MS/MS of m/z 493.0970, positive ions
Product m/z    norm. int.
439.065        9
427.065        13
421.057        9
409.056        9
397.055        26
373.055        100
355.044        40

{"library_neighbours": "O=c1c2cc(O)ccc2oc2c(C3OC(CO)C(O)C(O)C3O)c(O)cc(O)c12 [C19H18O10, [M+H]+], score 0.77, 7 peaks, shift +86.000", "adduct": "[M+H]+", "formula": "C22H20O13", "fragments": "397.055 C20H13O9+; 373.055 C18H13O9+; 355.044 C18H11O8+", "smiles": "Cc1c(C(=O)O)c(O)cc2c1C(=O)c1c(O)c(C3OC(CO)C(O)C(O)C3O)c(O)c(O)c1C2=O", "name": "Carminic acid", "instrument": "Orbitrap ID-X", "collision_energy": "20% (normalized)"}
